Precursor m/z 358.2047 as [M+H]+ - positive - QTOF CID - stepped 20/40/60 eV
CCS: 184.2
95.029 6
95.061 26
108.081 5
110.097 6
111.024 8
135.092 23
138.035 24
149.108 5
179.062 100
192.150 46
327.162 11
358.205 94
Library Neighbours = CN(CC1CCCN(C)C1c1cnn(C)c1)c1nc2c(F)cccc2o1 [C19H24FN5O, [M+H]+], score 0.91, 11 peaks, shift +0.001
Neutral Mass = 357.1965
Candidate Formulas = C19H24FN5O (+2.6 ppm), C18H32ClN3S (-8.7 ppm), C13H29ClFN5O3 (+8.8 ppm); 37 CHNOPSFCl formulas within 10 ppm
Formula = C19H24FN5O
Fragments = 327.162 C18H20FN4O+; 179.062 C9H8FN2O+; 149.108 C9H13N2+; 138.035 C7H5FNO+; 110.097 C7H12N+; 108.081 C7H10N+; 95.061 C5H7N2+
Neutral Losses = CH5N (methylamine) to 327.162
Smiles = CN(CC1CCCN(C)C1c1cnn(C)c1)c1nc2cc(F)ccc2o1
